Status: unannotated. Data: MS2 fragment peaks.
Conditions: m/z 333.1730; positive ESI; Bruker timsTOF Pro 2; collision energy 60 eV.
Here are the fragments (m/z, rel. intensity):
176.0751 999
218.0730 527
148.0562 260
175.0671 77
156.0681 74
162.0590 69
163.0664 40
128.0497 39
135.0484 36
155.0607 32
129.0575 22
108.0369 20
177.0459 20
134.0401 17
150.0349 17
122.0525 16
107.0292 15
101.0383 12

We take [M+H]+, so the intact neutral weighs 333.1730 - 1.0073 = 332.1657 Da.
Elemental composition C17H21FN4O2 (+2.6 ppm, RDBE 9), picked from 41 formulas within 10 ppm.
Fragment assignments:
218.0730 C11H9FN3O+, loss of C6H13NO
176.0751 C10H9FN2+, loss of C7H13N2O2
175.0671 C10H8FN2+, loss of C7H14N2O2
163.0664 C9H8FN2+, loss of C8H14N2O2
162.0590 C9H7FN2+, loss of C8H15N2O2
156.0681 C10H8N2+, loss of C7H14FN2O2
155.0607 C10H7N2+, loss of C7H15FN2O2
135.0484 C8H6FN+, loss of C9H16N3O2
128.0497 C9H6N+, loss of C8H16FN3O2
The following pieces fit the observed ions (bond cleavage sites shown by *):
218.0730 *C(=O)NCc1ccc(-n2ccnc2)c(F)c1
176.0751 *Cc1ccc(-n2ccnc2)c(F)c1
175.0671 *Cc1ccc(-n2ccnc2)c(F)c1
163.0664 *c1ccc(-n2ccnc2)c(F)c1
Hit: N-{[3-fluoro-4-(1H-imidazol-1-yl)phenyl]methyl}-3-methoxypiperidine-1-carboxamide, C17H21FN4O2, COC1CCCN(C(=O)NCc2ccc(-n3ccnc3)c(F)c2)C1
